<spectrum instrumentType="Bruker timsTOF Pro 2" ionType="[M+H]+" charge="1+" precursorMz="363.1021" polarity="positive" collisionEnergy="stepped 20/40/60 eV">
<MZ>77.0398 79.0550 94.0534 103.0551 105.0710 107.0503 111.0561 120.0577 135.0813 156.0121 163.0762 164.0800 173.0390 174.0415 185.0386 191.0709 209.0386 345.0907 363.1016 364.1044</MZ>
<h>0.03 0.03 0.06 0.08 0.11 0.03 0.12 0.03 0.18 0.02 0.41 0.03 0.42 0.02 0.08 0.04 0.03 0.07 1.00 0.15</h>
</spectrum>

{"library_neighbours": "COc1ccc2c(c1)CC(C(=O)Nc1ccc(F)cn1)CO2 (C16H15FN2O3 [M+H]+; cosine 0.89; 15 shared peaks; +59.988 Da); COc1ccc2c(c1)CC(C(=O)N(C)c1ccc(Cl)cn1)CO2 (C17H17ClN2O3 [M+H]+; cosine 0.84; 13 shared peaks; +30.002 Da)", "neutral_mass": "362.0936", "formula": "C17H18N2O5S", "precursor_ion": "C17H19N2O5S+", "fragments": "345.0907 C17H17N2O4S+; 163.0762 C10H11O2+; 135.0813 C9H11O+; 105.0710 C8H9+; 103.0551 C8H7+", "groups": "amide, sulfone, methoxy, benzene ring, pyridine", "smiles": "COc1ccc2c(c1)CC(C(=O)Nc1cc(S(C)(=O)=O)ccn1)CO2"}
